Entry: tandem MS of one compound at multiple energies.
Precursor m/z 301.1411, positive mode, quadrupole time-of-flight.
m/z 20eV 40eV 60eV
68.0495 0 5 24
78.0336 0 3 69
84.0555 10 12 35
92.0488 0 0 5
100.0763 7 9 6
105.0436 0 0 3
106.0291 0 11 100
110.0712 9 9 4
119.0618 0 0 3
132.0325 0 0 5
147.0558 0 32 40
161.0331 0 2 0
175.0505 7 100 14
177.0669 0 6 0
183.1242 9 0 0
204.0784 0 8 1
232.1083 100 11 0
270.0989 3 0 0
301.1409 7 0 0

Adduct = [M+H]+
Fragments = 232.1083 C12H14N3O2+; 175.0505 C9H7N2O2+; 147.0558 C8H7N2O+; 84.0555 C3H6N3+; 68.0495 C4H6N+
Formula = C14H16N6O2
Smiles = n1(CCCNC(=O)c2cc(C)nc3onc(C)c23)cncn1
